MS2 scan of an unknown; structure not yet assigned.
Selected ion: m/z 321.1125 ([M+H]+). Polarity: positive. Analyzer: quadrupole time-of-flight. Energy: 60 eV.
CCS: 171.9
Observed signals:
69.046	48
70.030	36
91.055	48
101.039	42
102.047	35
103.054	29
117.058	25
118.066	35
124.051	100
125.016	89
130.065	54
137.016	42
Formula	C15H17ClN4O2
Name	5-[2-(2-chlorophenyl)morpholine-4-carbonyl]-1-methyl-1H-pyrazol-4-amine
Smiles	Cn1ncc(N)c1C(=O)N1CCOC(c2ccccc2Cl)C1
